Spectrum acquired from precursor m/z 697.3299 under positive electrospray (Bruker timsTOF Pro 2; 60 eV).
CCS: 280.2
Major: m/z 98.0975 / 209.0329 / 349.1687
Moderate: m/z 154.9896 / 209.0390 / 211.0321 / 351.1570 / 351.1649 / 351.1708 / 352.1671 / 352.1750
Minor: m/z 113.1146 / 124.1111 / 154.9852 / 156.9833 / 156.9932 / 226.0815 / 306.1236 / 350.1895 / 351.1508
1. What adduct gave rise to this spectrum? [2M+H]+
2. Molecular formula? C19H25ClN2O2
3. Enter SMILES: CN1C2CCC1CN(C(=O)c1ccc(OC3CCC3)cc1Cl)CC2
